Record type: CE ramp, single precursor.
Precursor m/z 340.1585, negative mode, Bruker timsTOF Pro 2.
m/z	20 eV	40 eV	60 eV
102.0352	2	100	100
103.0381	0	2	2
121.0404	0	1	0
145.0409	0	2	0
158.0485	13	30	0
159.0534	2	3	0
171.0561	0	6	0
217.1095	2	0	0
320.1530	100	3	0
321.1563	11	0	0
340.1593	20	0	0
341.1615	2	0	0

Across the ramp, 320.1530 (C18H18N5O-) is the base peak at the low end and 102.0352 (C7H4N-) at the high end.
{"adduct": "[M-H]-", "formula": "C18H20FN5O", "smiles": "Cn1nccc1CN1CC(F)CC1CNC(=O)c1ccc(C#N)cc1"}
